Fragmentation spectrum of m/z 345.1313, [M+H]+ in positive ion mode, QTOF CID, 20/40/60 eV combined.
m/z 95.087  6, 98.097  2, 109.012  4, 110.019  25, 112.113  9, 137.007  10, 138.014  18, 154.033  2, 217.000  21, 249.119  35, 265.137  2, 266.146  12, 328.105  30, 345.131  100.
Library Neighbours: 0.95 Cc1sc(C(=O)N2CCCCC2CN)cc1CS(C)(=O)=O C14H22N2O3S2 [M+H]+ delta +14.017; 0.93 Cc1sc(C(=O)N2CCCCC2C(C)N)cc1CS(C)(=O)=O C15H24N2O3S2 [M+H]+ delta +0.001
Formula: C15H24N2O3S2
Fragments: 328.105 C15H22NO3S2+; 266.146 C14H22N2OS+; 249.119 C14H19NOS+; 217.000 C8H9O3S2+; 138.014 C7H6OS+; 137.007 C7H5OS+; 112.113 C7H14N+; 110.019 C6H6S+
Smiles: c1(C)sc(C(=O)N2CCCC(C)C2CN)cc1CS(C)(=O)=O
Name: 1-{1-[4-(methanesulfonylmethyl)-5-methylthiophene-2-carbonyl]-3-methylpiperidin-2-yl}methanamine
